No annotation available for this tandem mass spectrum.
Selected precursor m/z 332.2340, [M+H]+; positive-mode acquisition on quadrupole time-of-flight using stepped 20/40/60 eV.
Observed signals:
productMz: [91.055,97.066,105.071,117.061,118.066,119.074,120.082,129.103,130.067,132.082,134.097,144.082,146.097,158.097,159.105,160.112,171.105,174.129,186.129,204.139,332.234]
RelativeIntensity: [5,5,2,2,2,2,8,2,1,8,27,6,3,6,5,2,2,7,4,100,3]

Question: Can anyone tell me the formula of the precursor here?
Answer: C19H30N3O2+
Question: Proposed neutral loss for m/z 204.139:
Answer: C6H12N2O
Question: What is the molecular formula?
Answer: C19H29N3O2
Question: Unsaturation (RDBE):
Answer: 7
Question: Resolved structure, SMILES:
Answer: CC(Nc1ccccc1CN1CCCC(C(N)=O)C1)C1CCOC1
Question: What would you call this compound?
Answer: 1-[(2-{[1-(oxolan-3-yl)ethyl]amino}phenyl)methyl]piperidine-3-carboxamide
